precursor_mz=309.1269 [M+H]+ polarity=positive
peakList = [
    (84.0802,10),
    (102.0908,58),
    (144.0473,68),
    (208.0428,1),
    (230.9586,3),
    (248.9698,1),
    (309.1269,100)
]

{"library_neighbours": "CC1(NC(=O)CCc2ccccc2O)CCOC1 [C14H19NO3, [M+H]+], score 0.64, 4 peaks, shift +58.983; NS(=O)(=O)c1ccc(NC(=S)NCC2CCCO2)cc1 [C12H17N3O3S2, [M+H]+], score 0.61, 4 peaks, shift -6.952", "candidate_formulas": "C15H20N2O3S (+0.5 ppm), C15H17F5O (-1.1 ppm), C13H22FO5P (+2.4 ppm), C10H20F4N2O2S (+4.7 ppm), C13H25O4PS (-4.8 ppm); 20 CHNOPSFCl formulas within 5 ppm", "formula": "C15H20N2O3S", "fragments": "144.0473 C6H10NOS+; 102.0908 C5H12NO+; 84.0802 C5H10N+", "diagnostic_ions": "84.0802 = tetrahydropyridinium (piperidine type)", "groups": "ester; alcohol; aniline nitrogen; benzene ring; piperidine", "smiles": "CCOC(=O)c1ccc(NC(=S)N2CCC(O)CC2)cc1", "instrument": "Orbitrap ID-X", "collision_energy": "15% (normalized)"}
